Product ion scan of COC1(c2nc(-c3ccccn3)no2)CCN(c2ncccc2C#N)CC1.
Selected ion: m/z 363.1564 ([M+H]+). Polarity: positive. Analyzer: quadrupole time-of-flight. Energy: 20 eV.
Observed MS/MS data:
m/z = 132.0563 rel_int = 20,
m/z = 148.0515 rel_int = 3,
m/z = 172.0877 rel_int = 6,
m/z = 184.0878 rel_int = 100,
m/z = 200.0827 rel_int = 23,
m/z = 216.1139 rel_int = 39,
m/z = 331.1308 rel_int = 88,
m/z = 363.1571 rel_int = 71
